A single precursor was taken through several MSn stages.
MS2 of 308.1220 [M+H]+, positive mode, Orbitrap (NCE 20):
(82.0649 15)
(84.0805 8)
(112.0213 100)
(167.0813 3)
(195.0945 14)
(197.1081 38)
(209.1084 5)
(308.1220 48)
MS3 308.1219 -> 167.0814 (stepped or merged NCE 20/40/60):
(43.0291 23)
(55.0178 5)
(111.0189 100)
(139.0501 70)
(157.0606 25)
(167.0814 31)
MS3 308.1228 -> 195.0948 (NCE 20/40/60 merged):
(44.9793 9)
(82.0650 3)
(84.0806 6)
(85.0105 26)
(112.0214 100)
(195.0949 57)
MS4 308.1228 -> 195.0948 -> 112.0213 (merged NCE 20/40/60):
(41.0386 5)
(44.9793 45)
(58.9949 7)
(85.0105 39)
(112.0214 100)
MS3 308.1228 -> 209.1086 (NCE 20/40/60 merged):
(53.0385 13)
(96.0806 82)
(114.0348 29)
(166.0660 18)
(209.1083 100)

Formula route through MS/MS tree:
C15H19FN3OS+ -(C5H4FNO)-> C10H15N2S+ -(C5H9N)-> C5H6NS+
C15H19FN3OS+ -(C4H5NS)-> C11H14FN2O+
Q: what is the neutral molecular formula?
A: C15H18FN3OS
Q: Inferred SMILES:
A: Cc1ncsc1CN1CCC(COc2ccc(F)cn2)C1
